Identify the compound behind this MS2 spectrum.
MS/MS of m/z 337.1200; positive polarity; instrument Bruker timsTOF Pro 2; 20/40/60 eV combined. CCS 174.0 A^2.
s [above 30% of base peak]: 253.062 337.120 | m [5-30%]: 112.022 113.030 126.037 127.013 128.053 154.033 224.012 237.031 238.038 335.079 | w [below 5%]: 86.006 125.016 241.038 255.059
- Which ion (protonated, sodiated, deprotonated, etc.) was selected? [M+H]+
- Neutral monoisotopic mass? 336.1119
- Give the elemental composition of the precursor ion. C14H20F3N2O2S+
- Which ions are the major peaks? 253.062 C9H12F3N2OS+; 128.053 C6H10NS+; 113.030 C5H7NS+
- Which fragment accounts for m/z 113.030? C5H7NS+
- Proposed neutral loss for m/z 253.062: C5H8O
- Provide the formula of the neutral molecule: C14H19F3N2O2S
- IHD? 5
- Annotation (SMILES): CC(C)c1ncc(C(=O)N(CC(F)(F)F)C2CCCOC2)s1
